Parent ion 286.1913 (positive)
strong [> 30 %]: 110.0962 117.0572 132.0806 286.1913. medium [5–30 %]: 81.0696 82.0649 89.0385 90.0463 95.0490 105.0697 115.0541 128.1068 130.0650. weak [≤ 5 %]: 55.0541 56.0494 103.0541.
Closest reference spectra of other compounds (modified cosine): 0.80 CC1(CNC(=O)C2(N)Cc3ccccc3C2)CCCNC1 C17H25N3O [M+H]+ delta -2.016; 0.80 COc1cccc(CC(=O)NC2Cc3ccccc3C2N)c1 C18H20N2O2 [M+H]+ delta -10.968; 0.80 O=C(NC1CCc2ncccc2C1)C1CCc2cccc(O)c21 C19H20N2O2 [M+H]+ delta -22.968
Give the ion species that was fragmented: [M+H]+
Formula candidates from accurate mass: C17H23N3O (-0.3 ppm), C7H21F2N9O (+1.1 ppm), C12H23F4N3 (+4.3 ppm); 5 CHNOPSFCl formulas within 5 ppm
Elemental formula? C17H23N3O
Annotated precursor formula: C17H24N3O+
Assigned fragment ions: 132.0806 C9H10N+; 130.0650 C9H8N+; 117.0572 C8H7N+; 110.0962 C7H12N+; 89.0385 C7H5+
Precursor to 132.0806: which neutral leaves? C8H14N2O
Compound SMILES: O=C(NC1CN2CCC1CC2)C1CCNc2ccccc21
MS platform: Orbitrap ID-X, MSn scans merged into one pseudo-MS2
CE: stepped or merged NCE 20/40/45/60
